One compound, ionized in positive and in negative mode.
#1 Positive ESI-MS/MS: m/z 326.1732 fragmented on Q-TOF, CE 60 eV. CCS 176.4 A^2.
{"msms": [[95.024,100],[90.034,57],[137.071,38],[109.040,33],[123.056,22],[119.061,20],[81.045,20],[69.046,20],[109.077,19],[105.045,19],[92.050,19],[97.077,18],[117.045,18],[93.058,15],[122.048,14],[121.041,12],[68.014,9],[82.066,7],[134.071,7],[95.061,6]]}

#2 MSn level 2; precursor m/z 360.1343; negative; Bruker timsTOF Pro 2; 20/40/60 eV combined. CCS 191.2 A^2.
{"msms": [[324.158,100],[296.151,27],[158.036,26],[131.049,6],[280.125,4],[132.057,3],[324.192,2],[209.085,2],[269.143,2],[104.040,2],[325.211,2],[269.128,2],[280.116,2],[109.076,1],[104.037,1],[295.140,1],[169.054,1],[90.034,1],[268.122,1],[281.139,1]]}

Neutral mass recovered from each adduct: 325.1659 from 326.1732 as [M+H]+, 325.1649 from 360.1343 as [M+Cl]-.
1. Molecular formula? C16H19N7O
2. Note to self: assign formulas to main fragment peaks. from the [M+Cl]- precursor, 324.158 C16H18N7O-
3. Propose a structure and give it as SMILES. CCn1cc(C(=O)Nc2cccc(-n3cnnn3)c2)c(C(C)C)n1
4. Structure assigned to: 1-ethyl-3-(propan-2-yl)-N-[3-(1H-1,2,3,4-tetrazol-1-yl)phenyl]-1H-pyrazole-4-carboxamide
